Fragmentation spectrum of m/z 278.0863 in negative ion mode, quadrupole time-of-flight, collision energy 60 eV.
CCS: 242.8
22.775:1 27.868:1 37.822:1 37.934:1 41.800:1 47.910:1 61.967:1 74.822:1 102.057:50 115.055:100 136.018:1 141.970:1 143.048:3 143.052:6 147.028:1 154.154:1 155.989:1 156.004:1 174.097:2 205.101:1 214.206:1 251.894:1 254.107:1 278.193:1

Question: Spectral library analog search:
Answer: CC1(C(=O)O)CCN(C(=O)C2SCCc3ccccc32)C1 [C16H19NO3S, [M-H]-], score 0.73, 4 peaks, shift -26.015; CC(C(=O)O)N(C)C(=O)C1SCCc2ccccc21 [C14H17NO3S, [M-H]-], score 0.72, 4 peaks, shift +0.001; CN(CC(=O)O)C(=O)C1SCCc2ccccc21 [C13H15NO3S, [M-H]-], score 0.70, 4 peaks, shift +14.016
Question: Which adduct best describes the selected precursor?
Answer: [M-H]-
Question: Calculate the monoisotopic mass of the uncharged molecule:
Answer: 279.0929
Question: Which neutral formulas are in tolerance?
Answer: C14H17NO3S (+2.4 ppm), C10H16F2N3O2P (-4.5 ppm), C6H13F4N5O3 (-6.7 ppm); 24 CHNOPSFCl formulas within 10 ppm
Question: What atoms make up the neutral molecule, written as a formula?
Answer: C14H17NO3S
Question: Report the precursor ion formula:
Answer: C14H16NO3S-
Question: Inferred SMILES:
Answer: O=C(O)CCCNC(=O)C1SCCc2ccccc21
